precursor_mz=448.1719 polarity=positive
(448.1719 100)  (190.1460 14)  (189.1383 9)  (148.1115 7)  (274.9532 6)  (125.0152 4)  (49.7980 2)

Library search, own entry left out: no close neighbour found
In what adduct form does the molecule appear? [M+H]+
Neutral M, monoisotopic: 447.1650
Assigned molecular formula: C22H29N3O3S2
What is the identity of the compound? 1-(2-{[4-(2,5-DIMETHYLPHENYL)PIPERAZIN-1-YL]SULFONYL}-4H,5H,6H,7H-THIENO[3,2-C]PYRIDIN-5-YL)PROPAN-1-ONE
Write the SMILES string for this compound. Cc1ccc(C)cc1N1CCN(S(=O)(=O)c2cc3c(s2)CCN(C(=O)CC)C3)CC1
Which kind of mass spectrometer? Orbitrap ID-X
CE: 20% (normalized)
